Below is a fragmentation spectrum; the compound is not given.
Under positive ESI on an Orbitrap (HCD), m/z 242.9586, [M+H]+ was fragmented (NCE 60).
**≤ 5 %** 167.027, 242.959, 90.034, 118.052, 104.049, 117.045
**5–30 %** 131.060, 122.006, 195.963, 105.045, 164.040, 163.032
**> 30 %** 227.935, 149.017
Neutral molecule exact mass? 241.9513. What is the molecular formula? C8H7BrN2S. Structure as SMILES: CSc1nc2ccc(Br)cc2[nH]1. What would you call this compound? 6-bromo-2-methylsulfanyl-1H-benzimidazole.
